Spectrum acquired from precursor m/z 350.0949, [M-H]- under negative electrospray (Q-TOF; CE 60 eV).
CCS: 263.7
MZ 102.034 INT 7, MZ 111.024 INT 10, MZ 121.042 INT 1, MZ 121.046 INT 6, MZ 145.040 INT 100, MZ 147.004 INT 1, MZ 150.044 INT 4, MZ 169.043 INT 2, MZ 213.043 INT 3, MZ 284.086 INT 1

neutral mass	351.1019
formula	C19H14FN3O3
fragments	145.040 C8H5N2O-; 121.046 C8H6F-; 111.024 C9H3-
smiles	Cc1c(CNC(=O)c2nc3ccccc3c(=O)[nH]2)oc2ccc(F)cc12
